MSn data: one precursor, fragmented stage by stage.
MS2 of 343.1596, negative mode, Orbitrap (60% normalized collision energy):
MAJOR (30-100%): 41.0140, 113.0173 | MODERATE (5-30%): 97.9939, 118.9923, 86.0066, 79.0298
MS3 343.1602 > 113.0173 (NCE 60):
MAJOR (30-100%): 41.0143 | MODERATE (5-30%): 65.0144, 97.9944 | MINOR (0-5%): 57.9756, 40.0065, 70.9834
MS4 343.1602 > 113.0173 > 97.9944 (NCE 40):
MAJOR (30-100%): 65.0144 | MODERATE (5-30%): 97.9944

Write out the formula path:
C18H23N4OS- -(C14H18N2O)-> C4H5N2S- -(CH3)-> C3H2N2S-
Adduct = [M-H]-
Formula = C18H24N4OS
Smiles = c1(C)cnc(NC(=O)NC2CCN(CCc3ccccc3)CC2)s1
